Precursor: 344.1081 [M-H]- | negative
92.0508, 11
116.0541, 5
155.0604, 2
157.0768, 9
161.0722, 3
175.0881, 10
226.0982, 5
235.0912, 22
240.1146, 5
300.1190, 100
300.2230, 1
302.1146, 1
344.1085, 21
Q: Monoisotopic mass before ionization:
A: 345.1147
Q: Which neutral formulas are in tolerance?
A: C12H22F2NO6P (+0.3 ppm), C17H19N3O3S (+1.9 ppm), C10H13F6N7 (+5.0 ppm); 72 CHNOPSFCl formulas within 10 ppm
Q: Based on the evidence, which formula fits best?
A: C17H19N3O3S
Q: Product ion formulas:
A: 300.1190 C16H18N3OS-, 175.0881 C10H11N2O-, 157.0768 C10H9N2-, 116.0541 C5H10NS-, 92.0508 C6H6N-
Q: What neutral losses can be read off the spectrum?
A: CO2 (carbon dioxide) to 300.1190
Q: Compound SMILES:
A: Cc1c(C(=O)O)cnn1-c1ccc(C(=O)N2CCSC(C)C2)cc1
Q: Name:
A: 5-methyl-1-[4-(2-methylthiomorpholine-4-carbonyl)phenyl]-1H-pyrazole-4-carboxylic acid
Q: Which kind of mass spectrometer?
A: Bruker timsTOF Pro 2
Q: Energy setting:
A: 20/40/60 eV combined
Q: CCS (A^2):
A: 198.0
